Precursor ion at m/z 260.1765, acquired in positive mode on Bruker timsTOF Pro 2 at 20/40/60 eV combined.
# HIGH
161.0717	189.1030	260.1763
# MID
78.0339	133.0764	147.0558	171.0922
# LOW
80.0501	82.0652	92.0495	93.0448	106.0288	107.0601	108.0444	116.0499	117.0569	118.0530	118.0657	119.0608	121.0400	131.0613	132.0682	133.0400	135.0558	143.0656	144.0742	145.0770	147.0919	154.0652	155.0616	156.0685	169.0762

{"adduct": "[M+H]+", "formula": "C15H21N3O", "smiles": "CC1CN(C(=O)c2cccnc2N2CCCCC2)C1"}
